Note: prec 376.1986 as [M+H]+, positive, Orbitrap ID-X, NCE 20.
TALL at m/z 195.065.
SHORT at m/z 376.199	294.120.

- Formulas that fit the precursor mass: C11H22F5N9 (-1.4 ppm), C18H25N5O4 (+1.8 ppm), C18H33NO3S2 (+3.0 ppm), C16H30FN5S2 (-3.6 ppm); 29 CHNOPSFCl formulas within 5 ppm
- Identify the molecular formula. C18H25N5O4
- How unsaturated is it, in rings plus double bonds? 9
- Give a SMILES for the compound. C1CCC(n2nnnc2CNC(=O)c2cc(OC)c(OC)c(OC)c2)CC1
